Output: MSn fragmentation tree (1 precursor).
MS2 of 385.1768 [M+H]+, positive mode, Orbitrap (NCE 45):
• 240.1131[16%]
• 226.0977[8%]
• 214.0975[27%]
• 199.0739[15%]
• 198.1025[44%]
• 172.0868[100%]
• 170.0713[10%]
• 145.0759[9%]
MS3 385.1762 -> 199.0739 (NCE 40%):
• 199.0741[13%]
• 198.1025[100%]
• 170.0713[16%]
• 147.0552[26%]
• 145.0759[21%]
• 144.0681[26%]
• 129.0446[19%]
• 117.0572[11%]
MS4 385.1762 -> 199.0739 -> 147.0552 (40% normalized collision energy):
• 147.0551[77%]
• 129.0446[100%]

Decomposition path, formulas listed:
C22H21N6O+ -(C11H12N3)-> C11H9N3O+ -(C3H2N)-> C8H7N2O+
FORMULA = C22H20N6O
SMILES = O=c1cc(N2CCN(c3cnc4ccccc4n3)CC2)c(-c2ccccc2)n[nH]1
